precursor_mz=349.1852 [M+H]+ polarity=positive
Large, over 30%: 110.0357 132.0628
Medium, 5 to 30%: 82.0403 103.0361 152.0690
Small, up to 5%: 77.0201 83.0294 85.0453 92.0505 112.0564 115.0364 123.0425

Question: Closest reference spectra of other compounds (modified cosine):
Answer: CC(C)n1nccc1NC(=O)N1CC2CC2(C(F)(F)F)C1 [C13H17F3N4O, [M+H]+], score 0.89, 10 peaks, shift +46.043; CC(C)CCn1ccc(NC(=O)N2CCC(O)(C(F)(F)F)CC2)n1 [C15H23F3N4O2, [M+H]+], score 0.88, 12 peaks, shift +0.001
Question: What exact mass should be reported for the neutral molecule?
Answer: 348.1773
Question: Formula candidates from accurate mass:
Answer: C15H23F3N4O2 (+1.8 ppm), C19H31Cl2F (-2.2 ppm), C10H24ClF3N8 (+4.2 ppm), C17H30ClFN2S (-6.6 ppm); 43 CHNOPSFCl formulas within 10 ppm
Question: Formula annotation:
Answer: C15H23F3N4O2
Question: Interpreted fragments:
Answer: 152.0690 C6H9F3N+, 132.0628 C6H8F2N+, 103.0361 C5H5F2+, 82.0403 C3H4N3+, 77.0201 C3H3F2+
Question: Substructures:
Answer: methoxy; urea; piperidine; pyrazole; trifluoromethyl
Question: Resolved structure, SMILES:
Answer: COC1(C(F)(F)F)CCN(C(=O)Nc2cnn(C(C)(C)C)c2)CC1
Question: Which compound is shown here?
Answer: N-(1-tert-butyl-1H-pyrazol-4-yl)-4-methoxy-4-(trifluoromethyl)piperidine-1-carboxamide
Question: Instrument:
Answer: Bruker timsTOF Pro 2
Question: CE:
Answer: 60 eV
Question: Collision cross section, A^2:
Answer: 187.2
